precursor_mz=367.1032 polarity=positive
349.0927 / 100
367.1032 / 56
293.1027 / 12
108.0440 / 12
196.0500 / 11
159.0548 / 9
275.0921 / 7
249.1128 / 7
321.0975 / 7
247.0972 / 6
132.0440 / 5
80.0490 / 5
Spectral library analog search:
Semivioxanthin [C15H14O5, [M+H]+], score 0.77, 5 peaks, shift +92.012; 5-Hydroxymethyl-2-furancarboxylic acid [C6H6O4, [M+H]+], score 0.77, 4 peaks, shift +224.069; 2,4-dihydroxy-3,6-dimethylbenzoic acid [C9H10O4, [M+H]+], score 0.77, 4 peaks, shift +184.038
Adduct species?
[M+H]+
Monoisotopic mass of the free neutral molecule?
366.0964
Based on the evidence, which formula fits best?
C18H14N4O5
Putative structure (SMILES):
c1cc(O)c(C(=O)O)cc1Nc1ccnc(Nc2ccc(C(=O)O)cc2)n1
MS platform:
Orbitrap ID-X, MSn scans merged into one pseudo-MS2
Which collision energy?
stepped or merged NCE 20/30/40/60
